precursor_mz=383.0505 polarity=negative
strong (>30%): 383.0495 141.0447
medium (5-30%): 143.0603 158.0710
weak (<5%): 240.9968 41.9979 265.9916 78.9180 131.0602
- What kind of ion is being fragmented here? [M-H]-
- Exact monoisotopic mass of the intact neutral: 384.0586
- What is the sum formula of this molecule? C18H17BrN4O
- Can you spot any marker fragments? 41.9979 = cyanate
- What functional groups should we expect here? amide; aniline nitrogen; benzene ring; indole; aryl bromide
- Write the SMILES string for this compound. CC(Nc1ccc(Br)cc1)C(=O)NN=Cc1c[nH]c2ccccc12
- Any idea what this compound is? 2-(4-bromoanilino)-N'-(1H-indol-3-ylmethylene)propanohydrazide
- Instrument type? Orbitrap ID-X
- Collision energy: NCE 20%
